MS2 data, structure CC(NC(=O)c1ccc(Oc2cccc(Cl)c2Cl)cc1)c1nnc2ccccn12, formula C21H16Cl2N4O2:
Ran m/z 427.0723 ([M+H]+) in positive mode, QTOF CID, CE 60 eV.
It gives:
78.034 7, 93.045 28, 120.056 100 (C6H6N3+), 139.055 2, 146.071 7 (C8H8N3+), 173.015 3 (C11H6Cl+), 174.023 2 (C11H7Cl+), 202.018 35, 208.993 10 (C11H7Cl2+), 264.982 38 (C13H7Cl2O2+)
CCS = 209.3
